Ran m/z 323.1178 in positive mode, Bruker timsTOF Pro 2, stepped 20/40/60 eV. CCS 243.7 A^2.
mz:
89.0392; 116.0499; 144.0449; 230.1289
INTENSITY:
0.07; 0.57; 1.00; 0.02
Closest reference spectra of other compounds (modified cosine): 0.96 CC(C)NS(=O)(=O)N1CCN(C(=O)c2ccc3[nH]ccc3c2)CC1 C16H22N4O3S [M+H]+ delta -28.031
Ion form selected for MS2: [M+H]+
Formulas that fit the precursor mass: C9H21F3N4OS2 (-1.1 ppm), C14H18N4O3S (+1.7 ppm), C16H19ClF4 (-1.9 ppm), C13H23ClN2O3S (-3.9 ppm), C17H20FO3P (-9.0 ppm); 60 CHNOPSFCl formulas within 10 ppm
What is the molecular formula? C14H18N4O3S
Substructures: amide, sulfonamide, benzene ring, indole, piperazine
Which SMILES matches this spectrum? CNS(=O)(=O)N1CCN(C(=O)c2cccc3cc[nH]c23)CC1
Which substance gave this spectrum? 4-(1H-indole-7-carbonyl)-N-methylpiperazine-1-sulfonamide
